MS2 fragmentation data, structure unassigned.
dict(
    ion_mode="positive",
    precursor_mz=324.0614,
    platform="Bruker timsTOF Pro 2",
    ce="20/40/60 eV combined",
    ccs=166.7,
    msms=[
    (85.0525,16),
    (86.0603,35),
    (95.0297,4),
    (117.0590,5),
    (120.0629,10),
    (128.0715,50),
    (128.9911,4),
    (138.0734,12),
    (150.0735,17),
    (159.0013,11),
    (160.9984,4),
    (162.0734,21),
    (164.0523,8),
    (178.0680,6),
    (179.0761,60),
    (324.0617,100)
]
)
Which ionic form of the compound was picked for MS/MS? [M+H]+
State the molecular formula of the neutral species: C13H13ClF3NO3
Which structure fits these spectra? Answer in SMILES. O=C(COc1ccc(F)cc1Cl)N1CCC(O)(C(F)F)C1
